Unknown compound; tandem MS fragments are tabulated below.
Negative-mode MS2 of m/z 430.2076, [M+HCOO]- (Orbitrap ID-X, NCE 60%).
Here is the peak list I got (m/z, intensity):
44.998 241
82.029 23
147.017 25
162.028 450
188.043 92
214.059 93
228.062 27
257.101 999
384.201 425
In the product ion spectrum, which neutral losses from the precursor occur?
CH2O2 (formic acid from the adduct) to 384.201
Which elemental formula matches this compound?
C18H26F3N5O
Write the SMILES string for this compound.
O=C(CN1CCC(Nc2cc(C(F)(F)F)ncn2)CC1)N1CCCCCC1
